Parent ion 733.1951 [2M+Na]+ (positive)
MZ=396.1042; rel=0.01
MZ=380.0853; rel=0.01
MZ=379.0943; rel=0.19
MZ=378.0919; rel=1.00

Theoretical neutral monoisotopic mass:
355.1024
Formula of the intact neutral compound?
C15H21N3O3S2
Fragment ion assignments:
378.0919 C15H21N3NaO3S2+
Which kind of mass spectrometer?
Bruker timsTOF Pro 2
Energy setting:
40 eV
CCS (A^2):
267.6
